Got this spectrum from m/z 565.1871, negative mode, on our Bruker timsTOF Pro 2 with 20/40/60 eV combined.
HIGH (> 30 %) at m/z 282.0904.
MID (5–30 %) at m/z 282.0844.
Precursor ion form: [2M-H]-. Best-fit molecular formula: C14H18ClNO3. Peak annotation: 282.0904 C14H17ClNO3-.
